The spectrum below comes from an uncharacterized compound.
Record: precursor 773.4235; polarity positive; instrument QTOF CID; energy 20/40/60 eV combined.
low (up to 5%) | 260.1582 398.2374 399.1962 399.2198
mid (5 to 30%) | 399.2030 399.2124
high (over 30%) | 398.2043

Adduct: [2M+Na]+
Neutral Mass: 375.2158
Fragments: 398.2043 C20H29N3NaO4+
Formula: C20H29N3O4
Groups: amide; methoxy; pyridine; piperidine
Smiles: COCCC1(C(=O)N2CCC(Oc3ccnc(C(N)=O)c3)CC2)CCCC1
